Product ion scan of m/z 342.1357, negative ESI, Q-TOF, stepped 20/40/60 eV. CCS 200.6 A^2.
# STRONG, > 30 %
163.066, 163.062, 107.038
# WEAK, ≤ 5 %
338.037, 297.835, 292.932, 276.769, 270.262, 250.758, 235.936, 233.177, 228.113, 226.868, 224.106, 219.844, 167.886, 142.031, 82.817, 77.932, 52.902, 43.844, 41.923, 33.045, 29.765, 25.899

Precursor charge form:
[M-H]-
Neutral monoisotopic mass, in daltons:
343.1445
Candidate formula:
C17H18FN5O2
Give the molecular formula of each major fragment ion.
163.062 C7H7N4O-
Loss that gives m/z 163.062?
C10H10FNO
Double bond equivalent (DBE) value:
11
Top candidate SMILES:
n12c(C)nnc1CN(C(=O)CC=Cc1ccc(F)cc1)C(C(N)=O)C2
